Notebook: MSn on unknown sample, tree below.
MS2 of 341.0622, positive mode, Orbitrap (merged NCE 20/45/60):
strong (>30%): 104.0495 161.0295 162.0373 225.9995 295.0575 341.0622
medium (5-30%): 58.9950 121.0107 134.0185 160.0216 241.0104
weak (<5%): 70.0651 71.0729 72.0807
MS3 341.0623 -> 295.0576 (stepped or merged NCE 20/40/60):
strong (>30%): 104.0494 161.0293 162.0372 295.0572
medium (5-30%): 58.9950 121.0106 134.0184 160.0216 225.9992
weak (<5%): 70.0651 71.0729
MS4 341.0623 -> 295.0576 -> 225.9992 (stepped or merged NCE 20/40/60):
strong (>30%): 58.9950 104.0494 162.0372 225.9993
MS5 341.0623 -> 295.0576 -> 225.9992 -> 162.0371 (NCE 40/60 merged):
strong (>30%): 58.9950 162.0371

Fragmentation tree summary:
C14H17N2O4S2+ -(CH2O2)-> C13H15N2O2S2+ -(C4H7N)-> C9H8NO2S2+ -(O2S)-> C9H8NS+
Fragmented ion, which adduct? [M+H]+
Anyone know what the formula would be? C14H16N2O4S2
Structure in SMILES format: S(=O)(=O)(NC(C(=O)O)C(C)C)c1cnc(-c2ccccc2)s1
